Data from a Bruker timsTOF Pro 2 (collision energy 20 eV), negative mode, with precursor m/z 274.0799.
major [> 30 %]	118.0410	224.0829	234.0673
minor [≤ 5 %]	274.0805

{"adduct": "[M-H]-", "fragments": "234.0673 C14H8N3O-; 224.0829 C13H10N3O-; 118.0410 C6H4N3-", "formula": "C14H11F2N3O", "name": "6-({[2-(difluoromethoxy)phenyl]methyl}amino)pyridine-3-carbonitrile", "smiles": "N(Cc1ccccc1OC(F)F)c1ccc(C#N)cn1"}
